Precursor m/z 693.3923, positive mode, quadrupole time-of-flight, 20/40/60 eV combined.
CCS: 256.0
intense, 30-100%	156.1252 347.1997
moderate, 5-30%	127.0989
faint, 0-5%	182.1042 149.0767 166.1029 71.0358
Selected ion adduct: [2M+H]+
Which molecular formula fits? C17H23FN6O
Best-matching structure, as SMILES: CCCCn1nnnc1CNC(=O)NCC1(c2cccc(F)c2)CC1
